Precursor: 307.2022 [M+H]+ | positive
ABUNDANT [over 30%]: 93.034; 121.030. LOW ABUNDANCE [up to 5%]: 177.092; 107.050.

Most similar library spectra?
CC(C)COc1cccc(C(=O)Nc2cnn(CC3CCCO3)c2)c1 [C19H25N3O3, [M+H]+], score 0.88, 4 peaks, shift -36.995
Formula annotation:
C17H26N2O3
Formula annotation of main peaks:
121.030 C7H5O2+; 93.034 C6H5O+
Functional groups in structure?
amide, alcohol, tertiary amine, benzene ring, pyrrolidine
Please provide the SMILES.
CC(C)COc1cccc(C(=O)N2CC(O)C(N(C)C)C2)c1
Which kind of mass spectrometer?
Bruker timsTOF Pro 2
Collision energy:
60 eV
CCS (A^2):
182.1
